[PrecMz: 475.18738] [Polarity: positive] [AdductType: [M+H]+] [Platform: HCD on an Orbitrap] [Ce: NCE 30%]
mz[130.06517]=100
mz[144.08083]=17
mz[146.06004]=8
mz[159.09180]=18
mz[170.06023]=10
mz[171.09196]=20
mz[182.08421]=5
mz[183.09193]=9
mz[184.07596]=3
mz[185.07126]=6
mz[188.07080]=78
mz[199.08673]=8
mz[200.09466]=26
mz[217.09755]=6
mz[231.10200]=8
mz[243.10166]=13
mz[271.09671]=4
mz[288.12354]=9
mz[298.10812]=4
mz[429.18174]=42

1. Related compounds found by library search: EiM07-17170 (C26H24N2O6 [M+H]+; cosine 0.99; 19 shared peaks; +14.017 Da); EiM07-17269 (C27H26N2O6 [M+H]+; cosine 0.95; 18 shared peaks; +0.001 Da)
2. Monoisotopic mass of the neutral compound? 474.1791
3. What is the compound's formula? C27H26N2O6
4. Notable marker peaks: 159.09180 = tryptophan immonium, 130.06517 = indolylmethyl (quinolinium)
5. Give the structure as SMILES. Cc1c(OCC(=O)NC(Cc2c[nH]c3ccccc23)C(=O)O)ccc2c3c(c(=O)oc12)CCCC3
6. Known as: EiM07-17243
